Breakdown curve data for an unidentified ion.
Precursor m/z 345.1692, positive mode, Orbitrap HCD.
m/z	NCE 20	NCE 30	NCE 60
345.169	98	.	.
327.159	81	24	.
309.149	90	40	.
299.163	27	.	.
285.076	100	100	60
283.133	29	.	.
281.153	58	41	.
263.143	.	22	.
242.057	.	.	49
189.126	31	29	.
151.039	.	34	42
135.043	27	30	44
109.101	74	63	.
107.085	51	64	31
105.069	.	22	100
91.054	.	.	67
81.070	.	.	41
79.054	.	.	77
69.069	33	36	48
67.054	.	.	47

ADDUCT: [M+H-H2O]+
FRAGMENTS: 327.159 C20H23O4+; 309.149 C20H21O3+; 299.163 C19H23O3+; 283.133 C18H19O3+; 281.153 C19H21O2+; 263.143 C19H19O+; 242.057 C14H10O4+; 189.126 C13H17O+
FORMULA: C20H26O6
CLASS: Lipids and lipid-like molecules > Prenol lipids
SMILES: C=C1C(=O)C23C(=O)OC4CCC(C)(C)C5C(O)OCC45C2CCC1C3O
NAME: Enmein, 13-deoxy-19-hydroxy-, (19R)-
